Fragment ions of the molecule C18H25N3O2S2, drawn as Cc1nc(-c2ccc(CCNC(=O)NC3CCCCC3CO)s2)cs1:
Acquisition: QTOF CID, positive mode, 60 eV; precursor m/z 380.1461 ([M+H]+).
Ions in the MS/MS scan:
#mass	I [%]	Ion
67.055	9	C5H7+
93.070	8	C7H9+
95.086	67	C7H11+
121.011	4
123.027	25
134.019	100
150.038	6
162.037	7
163.045	8
166.999	35
195.018	10
196.025	10	C9H10NS2+
208.025	81	C10H10NS2+
